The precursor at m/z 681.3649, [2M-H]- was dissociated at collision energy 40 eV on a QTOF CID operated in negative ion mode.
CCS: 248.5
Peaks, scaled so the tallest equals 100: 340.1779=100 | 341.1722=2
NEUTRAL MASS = 341.1852
FORMULA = C18H23N5O2
PRECURSOR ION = C36H45N10O4-
